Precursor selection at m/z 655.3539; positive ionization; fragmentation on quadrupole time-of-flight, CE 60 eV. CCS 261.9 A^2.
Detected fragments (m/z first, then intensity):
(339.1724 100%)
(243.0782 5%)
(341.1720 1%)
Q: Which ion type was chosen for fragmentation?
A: [2M+Na]+
Q: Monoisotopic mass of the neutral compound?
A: 316.1821
Q: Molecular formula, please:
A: C15H28N2O3S
